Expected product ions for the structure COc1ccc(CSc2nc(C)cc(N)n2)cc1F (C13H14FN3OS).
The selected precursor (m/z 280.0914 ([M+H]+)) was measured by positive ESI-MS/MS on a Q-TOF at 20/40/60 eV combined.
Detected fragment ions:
77.0389:11[C6H5+] 96.0374:7[C6H5F+] 105.0337:6[C7H5O+] 109.0451:3[C7H6F+] 124.0324:3 139.0558:100[C8H8FO+] 156.0593:3[C6H10N3S+] 280.0922:6[C13H15FN3OS+]
Collision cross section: 162.7
